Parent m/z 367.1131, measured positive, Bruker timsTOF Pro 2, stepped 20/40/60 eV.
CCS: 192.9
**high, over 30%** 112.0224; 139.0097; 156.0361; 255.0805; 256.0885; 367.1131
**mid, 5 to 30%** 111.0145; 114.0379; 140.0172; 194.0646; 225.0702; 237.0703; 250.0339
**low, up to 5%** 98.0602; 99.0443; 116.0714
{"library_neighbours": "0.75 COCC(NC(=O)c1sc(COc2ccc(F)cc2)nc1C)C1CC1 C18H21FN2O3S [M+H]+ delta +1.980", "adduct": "[M+H]+", "candidate_formulas": "C11H23N6O2PS2 (-0.9 ppm), C17H19FN2O4S (+2.4 ppm), C11H21F3N2O6S (-3.9 ppm), C12H25F2O6PS (-5.3 ppm), C17H20ClFN4S (-6.3 ppm); 132 CHNOPSFCl formulas within 10 ppm", "formula": "C17H19FN2O4S", "fragments": "250.0339 C12H9FNO2S+", "smiles": "Cc1nc(COc2ccc(F)cc2)sc1C(=O)NC1(CO)CCOC1"}
